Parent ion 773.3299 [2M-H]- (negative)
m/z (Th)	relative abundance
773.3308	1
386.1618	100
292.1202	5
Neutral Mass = 387.1682
Formula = C21H25NO6
Fragments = 386.1618 C21H24NO6-; 292.1202 C15H18NO5-
Smiles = Cc1oc(C(=O)N(CCC(=O)O)C2CCOCC2)cc1COc1ccccc1
Instrument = Bruker timsTOF Pro 2
Collision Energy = 20 eV
Ccs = 278.6
